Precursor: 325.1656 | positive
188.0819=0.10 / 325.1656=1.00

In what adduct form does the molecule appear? [M+H]+
State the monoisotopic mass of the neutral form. 324.1586
What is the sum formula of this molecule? C18H20N4O2
Calculate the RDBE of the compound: 11
What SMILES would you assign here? c1nn(CC)c2nc(C)c(C(=O)Nc3cccc(OCC)c3)cc12
Instrument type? Orbitrap ID-X
Which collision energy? NCE 15
